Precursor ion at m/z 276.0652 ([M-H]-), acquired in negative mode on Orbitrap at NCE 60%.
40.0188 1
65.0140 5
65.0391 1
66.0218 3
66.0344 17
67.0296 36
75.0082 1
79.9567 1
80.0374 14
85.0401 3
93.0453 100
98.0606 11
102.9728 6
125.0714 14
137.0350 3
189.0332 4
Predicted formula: C9H15N3O5S. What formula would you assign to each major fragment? 125.0714 C6H9N2O-, 93.0453 C5H5N2-, 80.0374 C4H4N2-, 67.0296 C3H3N2-, 66.0344 C4H4N-. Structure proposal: COCCn1cc(S(=O)(=O)N(C)CC(=O)O)cn1.
